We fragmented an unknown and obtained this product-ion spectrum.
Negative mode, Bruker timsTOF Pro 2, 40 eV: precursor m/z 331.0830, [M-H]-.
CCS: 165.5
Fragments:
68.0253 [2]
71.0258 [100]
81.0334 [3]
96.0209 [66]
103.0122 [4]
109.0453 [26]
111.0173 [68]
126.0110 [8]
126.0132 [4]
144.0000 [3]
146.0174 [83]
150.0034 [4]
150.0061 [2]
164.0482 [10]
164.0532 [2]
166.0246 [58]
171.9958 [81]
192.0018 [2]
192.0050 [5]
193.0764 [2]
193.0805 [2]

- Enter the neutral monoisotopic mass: 332.0896
- Annotated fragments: 171.9958 C5F2N3O2-, 150.0034 C4HF3N2O-, 146.0174 C4H2F2N3O-, 126.0110 C4HFN3O-, 111.0173 C2H2F3N2-, 109.0453 C7H6F-, 96.0209 C3H2N3O-, 71.0258 C2H3N2O-
- Looking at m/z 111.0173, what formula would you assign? C2H2F3N2-
- The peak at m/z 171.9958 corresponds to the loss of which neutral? C8H11F2N
- Based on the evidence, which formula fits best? C13H12F4N4O2
- Moieties: urea; benzene ring; trifluoromethyl; aryl fluoride
- Annotation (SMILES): O=C(NCCc1ccc(F)cc1)NCc1nc(C(F)(F)F)no1
